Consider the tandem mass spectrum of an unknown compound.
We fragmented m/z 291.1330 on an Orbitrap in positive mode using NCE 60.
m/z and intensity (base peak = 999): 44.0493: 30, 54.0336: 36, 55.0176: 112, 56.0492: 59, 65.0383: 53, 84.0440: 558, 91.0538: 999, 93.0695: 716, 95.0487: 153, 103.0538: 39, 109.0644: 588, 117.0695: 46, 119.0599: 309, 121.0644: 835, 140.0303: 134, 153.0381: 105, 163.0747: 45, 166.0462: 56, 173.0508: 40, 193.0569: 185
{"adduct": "[M+H]+", "formula": "C15H18N2O4", "smiles": "Cc1ccc(OCCC(=O)NC2CCC(=O)NC2=O)cc1"}
